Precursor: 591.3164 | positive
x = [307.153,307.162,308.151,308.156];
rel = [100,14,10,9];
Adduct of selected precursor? [2M+Na]+. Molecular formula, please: C16H20N4O. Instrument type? Bruker timsTOF Pro 2. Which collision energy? 40 eV. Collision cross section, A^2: 230.0.
